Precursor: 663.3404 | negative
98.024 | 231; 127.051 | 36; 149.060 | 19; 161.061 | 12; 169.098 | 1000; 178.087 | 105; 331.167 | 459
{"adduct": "[2M-H]-", "formula": "C18H24N2O4", "precursor_ion": "C36H47N4O8-", "smiles": "CC(C)N1CC(C(=O)NCC(Cc2ccccc2)C(=O)O)CC1=O", "name": "2-benzyl-3-{[5-oxo-1-(propan-2-yl)pyrrolidin-3-yl]formamido}propanoic acid", "instrument": "Bruker timsTOF Pro 2", "collision_energy": "60 eV", "ccs": "257.9"}
